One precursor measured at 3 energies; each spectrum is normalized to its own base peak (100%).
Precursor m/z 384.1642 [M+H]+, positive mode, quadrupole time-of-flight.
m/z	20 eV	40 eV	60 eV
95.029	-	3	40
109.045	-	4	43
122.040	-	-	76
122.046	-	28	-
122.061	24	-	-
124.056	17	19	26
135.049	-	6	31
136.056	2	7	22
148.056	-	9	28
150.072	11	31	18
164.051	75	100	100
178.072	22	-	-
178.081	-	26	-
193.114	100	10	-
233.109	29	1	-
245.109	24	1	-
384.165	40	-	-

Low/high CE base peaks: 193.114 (C11H14FN2+) / 164.051 (C9H7FNO+).
Formula	C20H19F2N5O
Smiles	CC1CN(c2ccccc2F)CCN1C(=O)c1cn(-c2ccc(F)cc2)nn1
